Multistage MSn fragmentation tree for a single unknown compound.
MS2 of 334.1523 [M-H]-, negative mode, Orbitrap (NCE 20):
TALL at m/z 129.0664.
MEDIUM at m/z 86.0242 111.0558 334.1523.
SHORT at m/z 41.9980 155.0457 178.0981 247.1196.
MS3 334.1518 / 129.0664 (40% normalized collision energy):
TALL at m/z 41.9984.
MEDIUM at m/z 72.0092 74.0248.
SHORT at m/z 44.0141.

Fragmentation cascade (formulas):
C15H20N5O4-, minus C10H11N3O2 gives C5H9N2O2-
{"formula": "C15H21N5O4", "name": "N4-[6-(morpholin-4-yl)pyridin-3-yl]morpholine-2,4-dicarboxamide", "smiles": "NC(=O)C1CN(C(=O)Nc2ccc(N3CCOCC3)nc2)CCO1"}
